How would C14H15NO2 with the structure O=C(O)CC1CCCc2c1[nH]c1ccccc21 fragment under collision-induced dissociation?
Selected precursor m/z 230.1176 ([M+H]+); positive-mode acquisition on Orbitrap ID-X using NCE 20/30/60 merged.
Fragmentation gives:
128.0618 3
130.0649 9
143.0727 3
143.0854 4
154.0648 3
155.0726 9
168.0806 23
170.0964 100
184.1121 3
212.1070 8
230.1175 20
